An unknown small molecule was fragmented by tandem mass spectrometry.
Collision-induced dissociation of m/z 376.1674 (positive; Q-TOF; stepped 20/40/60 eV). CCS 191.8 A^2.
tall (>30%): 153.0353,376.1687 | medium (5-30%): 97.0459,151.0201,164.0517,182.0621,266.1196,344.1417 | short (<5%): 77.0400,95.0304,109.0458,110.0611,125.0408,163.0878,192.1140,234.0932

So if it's [M+H]+, the molecule itself is 376.1674 - 1.0073 = 375.1601 Da.
How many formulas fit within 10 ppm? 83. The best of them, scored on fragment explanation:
C12H22FN9O2S 0.0 ppm, 100%
C16H23F2N3O5 -1.2 ppm, 100%
C19H22FN3O4 +1.8 ppm, 100%
C19H22FN3O4 and C16H23F2N3O5 explain the fragments about equally well. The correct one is C19H22FN3O4 (+1.8 ppm, RDBE 10).
Major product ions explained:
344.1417 C18H19FN3O3+, loss of methanol (CH4O)
266.1196 C14H17FNO3+, loss of C5H6N2O
182.0621 C9H9FNO2+, loss of C10H14N2O2
164.0517 C9H7FNO+, loss of C10H16N2O3
153.0353 C8H6FO2+, loss of C11H17N3O2
151.0201 C8H4FO2+, loss of C11H19N3O2
97.0459 C6H6F+, loss of C13H17N3O4
Substructures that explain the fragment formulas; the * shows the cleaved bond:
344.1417 *C1(c2nc(C3CC3)no2)CCN(Cc2ccc(F)cc2C(=O)O)CC1
266.1196 *C1(OC)CCN(Cc2ccc(F)cc2C(=O)O)CC1
153.0353 *Cc1ccc(F)cc1C(=O)O
151.0201 *Cc1ccc(F)cc1C(=O)O
Solution: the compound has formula C19H22FN3O4 and SMILES COC1(c2nc(C3CC3)no2)CCN(Cc2ccc(F)cc2C(=O)O)CC1.
